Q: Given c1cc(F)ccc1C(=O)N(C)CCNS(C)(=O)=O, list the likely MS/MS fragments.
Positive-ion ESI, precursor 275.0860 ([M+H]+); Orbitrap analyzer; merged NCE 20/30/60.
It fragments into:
MZ	275.086	180.082	123.034	123.024	113.039
Rel. Int.	7	8	22	100	20
